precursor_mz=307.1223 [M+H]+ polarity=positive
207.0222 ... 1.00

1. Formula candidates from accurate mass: C14H18N4O2S (-0.1 ppm), C11H22ClF3N2S (+1.9 ppm), C9H18F4N4OS (+4.2 ppm); 22 CHNOPSFCl formulas within 5 ppm
2. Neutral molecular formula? C14H18N4O2S
3. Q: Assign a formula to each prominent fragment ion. 207.0222 C9H7N2O2S+
4. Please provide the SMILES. Cc1c(C(=O)N2CCN(C)CC2)sc2ncn(C)c(=O)c12
5. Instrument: Orbitrap ID-X
6. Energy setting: NCE 30%
